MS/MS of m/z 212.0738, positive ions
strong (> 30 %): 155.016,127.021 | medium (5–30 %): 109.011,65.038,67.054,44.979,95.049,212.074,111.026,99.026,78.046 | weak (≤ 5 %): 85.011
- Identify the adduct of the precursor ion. [M+H]+
- Which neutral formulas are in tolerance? C10H13NO2S (-0.8 ppm), C8H7F2N5 (-2.0 ppm), C7H11F2NO4 (+4.3 ppm); 4 CHNOPSFCl formulas within 5 ppm
- Proposed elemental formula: C10H13NO2S
- Give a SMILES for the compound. CC(C)N1Cc2cc(C(=O)O)sc2C1
- MS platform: Orbitrap ID-X, MSn scans merged into one pseudo-MS2
- CE: NCE 20/30/40/60 merged
